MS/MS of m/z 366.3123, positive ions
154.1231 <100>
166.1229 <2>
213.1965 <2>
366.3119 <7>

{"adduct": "[M+H]+", "formula": "C21H39N3O2", "fragments": "154.1231 C9H16NO+", "groups": "amide, tertiary amine, piperidine, morpholine", "smiles": "C1CN(C2(CC(=O)NC(C)CN3CC(C)CC(C)C3)CCCC2)CCO1", "instrument": "Bruker timsTOF Pro 2", "collision_energy": "stepped 20/40/60 eV", "ccs": "192.3"}
